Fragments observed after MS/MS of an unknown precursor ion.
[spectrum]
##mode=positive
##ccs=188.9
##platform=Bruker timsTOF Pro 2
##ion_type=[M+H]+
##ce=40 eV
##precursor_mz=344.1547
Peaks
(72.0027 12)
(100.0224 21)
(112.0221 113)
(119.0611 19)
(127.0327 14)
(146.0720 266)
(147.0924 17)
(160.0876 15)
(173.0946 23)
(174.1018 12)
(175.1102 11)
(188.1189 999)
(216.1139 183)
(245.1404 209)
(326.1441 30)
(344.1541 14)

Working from [M+H]+: M = 344.1547 - 1.0073 = 343.1474 Da.
The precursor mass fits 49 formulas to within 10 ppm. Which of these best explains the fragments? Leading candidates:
C14H22FN5O2S -1.2 ppm, 100%
C17H21N5OS +2.2 ppm, 100%
C15H26N3O2PS -2.7 ppm, 100%
Fragment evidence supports C17H21N5OS and C14H22FN5O2S equally; accepted formula C17H21N5OS at +2.2 ppm with RDBE 10.
Top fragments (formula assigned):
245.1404 C13H17N4O+, loss of C4H5NS
216.1139 C12H14N3O+, loss of C5H8N2S
188.1189 C11H14N3+, loss of C6H8N2OS
146.0720 C8H8N3+, loss of C9H14N2OS
112.0221 C5H6NS+, loss of C12H16N4O
Fragment-to-structure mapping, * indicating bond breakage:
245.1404 *CNC(=O)c1cc(C(C)C)nc2c1c(C)nn2C
216.1139 *C(=O)c1cc(C(C)C)nc2c1c(C)nn2C
188.1189 *c1cc(C(C)C)nc2c1c(C)nn2C
146.0720 *c1cc(*)c2c(C)nn(C)c2n1
Pretty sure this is Cc1csc(CNC(=O)c2cc(C(C)C)nc3c2c(C)nn3C)n1 - formula checks out as C17H21N5OS.
